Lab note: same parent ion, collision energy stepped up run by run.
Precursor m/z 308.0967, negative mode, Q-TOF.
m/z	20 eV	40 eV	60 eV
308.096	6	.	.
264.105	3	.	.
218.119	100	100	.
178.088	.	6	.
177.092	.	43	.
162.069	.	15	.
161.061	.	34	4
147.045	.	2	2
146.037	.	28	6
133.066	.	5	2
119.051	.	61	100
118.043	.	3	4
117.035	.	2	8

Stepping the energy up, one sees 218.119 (C13H16NO2-) lose its lead to 119.051 (C8H7O-).
1. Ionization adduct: [M-H]-
2. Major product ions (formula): 218.119 C13H16NO2-; 162.069 C10H10O2-; 161.061 C10H9O2-; 146.037 C9H6O2-; 119.051 C8H7O-
3. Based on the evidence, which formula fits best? C15H19NO4S
4. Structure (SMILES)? COc1ccc(CCC(=O)NC2(C(=O)O)CCSC2)cc1
5. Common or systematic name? 3-[3-(4-methoxyphenyl)propanamido]thiolane-3-carboxylic acid
